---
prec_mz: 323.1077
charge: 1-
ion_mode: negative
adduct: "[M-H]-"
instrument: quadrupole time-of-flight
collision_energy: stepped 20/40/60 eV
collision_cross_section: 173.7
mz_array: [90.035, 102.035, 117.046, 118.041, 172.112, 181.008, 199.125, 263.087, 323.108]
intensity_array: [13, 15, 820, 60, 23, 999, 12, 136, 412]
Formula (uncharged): C15H20N2O4S
Which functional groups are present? carboxylic acid; nitrile; sulfonamide; benzene ring
Compound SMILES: CC(C)(C)CC(CC(=O)O)NS(=O)(=O)c1ccc(C#N)cc1
